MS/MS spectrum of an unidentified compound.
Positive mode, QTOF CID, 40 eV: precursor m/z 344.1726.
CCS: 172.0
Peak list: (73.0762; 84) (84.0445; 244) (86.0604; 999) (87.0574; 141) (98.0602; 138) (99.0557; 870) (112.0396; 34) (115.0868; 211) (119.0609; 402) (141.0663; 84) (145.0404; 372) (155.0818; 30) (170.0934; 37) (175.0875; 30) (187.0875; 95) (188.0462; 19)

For [M+H]+ the neutral molecule weighs 344.1726 - 1.0073 = 343.1653.
We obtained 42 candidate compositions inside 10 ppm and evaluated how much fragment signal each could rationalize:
C14H22FN5O4 -0.8 ppm, 96%
C17H21N5O3 +2.6 ppm, 96%
C11H22N9O2P +5.6 ppm, 96%
C12H19F2N9O -8.0 ppm, 95%
Result: C17H21N5O3 (+2.6 ppm, RDBE 10). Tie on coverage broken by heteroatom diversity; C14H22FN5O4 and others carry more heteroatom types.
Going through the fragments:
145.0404 C8H5N2O+, loss of C9H17N3O2
119.0609 C7H7N2+, loss of C10H15N3O3
115.0868 C5H11N2O+, loss of C12H11N3O2
99.0557 C4H7N2O+, loss of C13H15N3O2
98.0602 C5H8NO+, loss of C12H14N4O2
86.0604 C4H8NO+, loss of C13H14N4O2
84.0445 C4H6NO+, loss of C13H16N4O2
Suggested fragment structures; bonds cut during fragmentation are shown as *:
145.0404 *c1nc(-c2ccccc2)no1
115.0868 *N1CCNC(=O)CC1
98.0602 *CCNC(=O)CC*
Record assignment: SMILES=CC(CNC(=O)N1CCNC(=O)CC1)c1nc(-c2ccccc2)no1; formula=C17H21N5O3
